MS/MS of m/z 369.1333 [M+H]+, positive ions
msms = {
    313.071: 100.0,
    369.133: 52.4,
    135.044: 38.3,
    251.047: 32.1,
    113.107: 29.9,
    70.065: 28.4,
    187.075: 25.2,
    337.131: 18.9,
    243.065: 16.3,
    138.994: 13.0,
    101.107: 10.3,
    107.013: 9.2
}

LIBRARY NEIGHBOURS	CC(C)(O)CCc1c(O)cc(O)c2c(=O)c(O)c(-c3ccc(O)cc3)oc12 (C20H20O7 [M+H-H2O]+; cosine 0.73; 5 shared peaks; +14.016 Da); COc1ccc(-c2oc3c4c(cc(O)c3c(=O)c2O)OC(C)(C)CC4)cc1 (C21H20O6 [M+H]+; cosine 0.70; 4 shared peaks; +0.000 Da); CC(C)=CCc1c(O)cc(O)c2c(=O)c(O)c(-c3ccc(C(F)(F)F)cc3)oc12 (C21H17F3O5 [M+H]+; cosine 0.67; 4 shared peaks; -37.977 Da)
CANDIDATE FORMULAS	C21H20O6 (+0.1 ppm), C16H27Cl2FN2S (+1.1 ppm), C16H21ClF4N2O (-5.0 ppm); 57 CHNOPSFCl formulas within 5 ppm
FORMULA	C21H20O6
NP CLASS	Shikimates and Phenylpropanoids > Flavonoids > Flavonols
SMILES	COc1ccc(-c2oc3c(CC=C(C)C)c(O)cc(O)c3c(=O)c2O)cc1
NAME	Icaritin
MAIN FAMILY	Berberidaceae
INSTRUMENT	Orbitrap ID-X
COLLISION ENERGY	stepped or merged NCE 20/45/60
